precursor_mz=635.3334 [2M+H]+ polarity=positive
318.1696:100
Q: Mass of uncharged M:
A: 317.1627
Q: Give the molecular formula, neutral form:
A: C18H23NO4
Q: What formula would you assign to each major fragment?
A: 318.1696 C18H24NO4+
Q: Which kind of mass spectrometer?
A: Bruker timsTOF Pro 2
Q: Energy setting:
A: 20 eV
Q: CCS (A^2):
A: 255.7
